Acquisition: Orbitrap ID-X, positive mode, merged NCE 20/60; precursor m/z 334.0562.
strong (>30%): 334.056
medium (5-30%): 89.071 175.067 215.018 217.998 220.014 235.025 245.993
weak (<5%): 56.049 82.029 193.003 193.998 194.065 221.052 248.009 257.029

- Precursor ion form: [M+H]+
- Formula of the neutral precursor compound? C13H11ClF3N3O2
- Proposed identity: 6-[4-chloro-3-(trifluoromethyl)anilino]-1,3-dimethyl-2,4(1H,3H)-pyrimidinedione
- Annotated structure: Cn1c(Nc2ccc(Cl)c(C(F)(F)F)c2)cc(=O)n(C)c1=O
